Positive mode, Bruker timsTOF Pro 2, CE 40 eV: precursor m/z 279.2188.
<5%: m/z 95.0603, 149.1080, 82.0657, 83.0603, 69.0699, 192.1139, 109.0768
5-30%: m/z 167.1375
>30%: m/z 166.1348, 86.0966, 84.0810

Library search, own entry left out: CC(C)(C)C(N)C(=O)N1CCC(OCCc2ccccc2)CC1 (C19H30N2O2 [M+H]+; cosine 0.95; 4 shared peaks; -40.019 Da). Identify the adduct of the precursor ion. [M+H]+. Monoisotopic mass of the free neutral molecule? 278.2107. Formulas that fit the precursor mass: C13H31N2O2P (-2.8 ppm), C15H26N4O (+3.1 ppm), C14H30O5 (+7.9 ppm), C12H30N4OS (-9.0 ppm); 7 CHNOPSFCl formulas within 10 ppm. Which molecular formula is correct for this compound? C15H26N4O. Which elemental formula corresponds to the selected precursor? C15H27N4O+. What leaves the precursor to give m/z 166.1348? C6H11NO. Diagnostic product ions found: 86.0966 = leucine/isoleucine immonium; 84.0810 = tetrahydropyridinium (piperidine type). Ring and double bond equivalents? 5. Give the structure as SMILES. CC(CC)C(N)C(=O)N1CCC(c2ccnn2C)CC1.
